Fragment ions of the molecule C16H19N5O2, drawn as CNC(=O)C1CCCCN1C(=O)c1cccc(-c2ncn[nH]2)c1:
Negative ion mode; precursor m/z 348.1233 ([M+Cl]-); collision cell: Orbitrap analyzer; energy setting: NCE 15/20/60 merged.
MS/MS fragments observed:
strong (>30%): 312.1467 [C16H18N5O2-]
medium (5-30%): 144.0561 [C8H6N3-] 253.1088 [C14H13N4O-]
weak (<5%): 143.0483 [C8H5N3-] 255.1246 [C14H15N4O-] 281.1039 [C15H13N4O2-]
